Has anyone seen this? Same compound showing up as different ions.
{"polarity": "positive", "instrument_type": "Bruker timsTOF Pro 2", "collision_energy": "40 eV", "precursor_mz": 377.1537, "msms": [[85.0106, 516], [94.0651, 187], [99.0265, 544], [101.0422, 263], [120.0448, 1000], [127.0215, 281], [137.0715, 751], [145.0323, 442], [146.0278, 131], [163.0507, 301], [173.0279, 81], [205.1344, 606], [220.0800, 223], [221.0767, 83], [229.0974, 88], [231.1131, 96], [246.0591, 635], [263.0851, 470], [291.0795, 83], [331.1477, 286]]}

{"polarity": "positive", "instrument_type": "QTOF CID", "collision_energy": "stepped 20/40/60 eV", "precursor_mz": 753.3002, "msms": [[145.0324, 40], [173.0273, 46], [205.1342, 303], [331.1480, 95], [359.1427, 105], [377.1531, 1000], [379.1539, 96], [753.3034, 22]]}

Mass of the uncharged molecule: 376.1464 from 377.1537 as [M+H]+; 376.1465 from 753.3002 as [2M+H]+.
1. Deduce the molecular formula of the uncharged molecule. C19H24N2O4S
2. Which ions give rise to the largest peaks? from the [2M+H]+ precursor, 377.1531 C19H25N2O4S+; 359.1427 C19H23N2O3S+; 205.1342 C12H17N2O+; 173.0273 C7H9O3S+; 145.0324 C6H9O2S+
3. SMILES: O=C(CC1(C(=O)O)CCSC1)Nc1ccc(C(=O)NC2CCCC2)cc1
